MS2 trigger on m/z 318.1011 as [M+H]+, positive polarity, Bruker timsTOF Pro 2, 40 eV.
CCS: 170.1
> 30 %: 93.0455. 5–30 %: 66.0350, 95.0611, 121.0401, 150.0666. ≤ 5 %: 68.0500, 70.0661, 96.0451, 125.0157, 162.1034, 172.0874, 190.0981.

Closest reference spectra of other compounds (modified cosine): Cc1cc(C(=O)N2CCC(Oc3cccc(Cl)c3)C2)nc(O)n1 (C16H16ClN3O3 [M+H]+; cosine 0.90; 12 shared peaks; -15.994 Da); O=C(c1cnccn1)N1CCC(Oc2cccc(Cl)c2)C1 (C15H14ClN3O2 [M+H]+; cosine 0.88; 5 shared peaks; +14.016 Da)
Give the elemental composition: C16H16ClN3O2
Which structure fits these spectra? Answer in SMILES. C1C(Oc2ccccc2Cl)CCN1C(=O)c1cc(C)ncn1
